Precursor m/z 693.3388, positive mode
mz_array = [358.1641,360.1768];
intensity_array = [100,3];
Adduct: [2M+Na]+
Formula: C19H21N5O
Fragments: 358.1641 C19H21N5NaO+
Instrument: Bruker timsTOF Pro 2
Collision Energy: 40 eV
Ccs: 266.8
